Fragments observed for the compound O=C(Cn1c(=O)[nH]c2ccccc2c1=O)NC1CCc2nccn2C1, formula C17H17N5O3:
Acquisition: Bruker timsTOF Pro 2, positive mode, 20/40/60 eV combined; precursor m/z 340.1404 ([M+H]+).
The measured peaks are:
82.054|4 C4H6N2+, 90.034|4 C6H4N+, 95.062|4 C5H7N2+, 106.053|4 C6H6N2+, 119.063|3 C7H7N2+, 121.077|19 C7H9N2+, 138.102|9 C7H12N3+, 146.025|42 C8H4NO2+, 175.051|19 C9H7N2O2+, 340.141|100 C17H18N5O3+
Collision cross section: 179.7
